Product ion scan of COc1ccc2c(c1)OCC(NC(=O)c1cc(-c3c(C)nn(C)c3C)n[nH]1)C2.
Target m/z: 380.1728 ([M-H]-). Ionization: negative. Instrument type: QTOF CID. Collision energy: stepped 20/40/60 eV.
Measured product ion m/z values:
mass/charge	Height (%)	annotation
122.0367	8	C5H4N3O-
137.0604	5	C8H9O2-
160.0753	5	C10H10NO-
175.0991	14	C9H11N4-
178.0873	9	C10H12NO2-
218.1048	96	C10H12N5O-
244.1206	5	C12H14N5O-
339.1462	3
380.1732	100	C20H22N5O3-
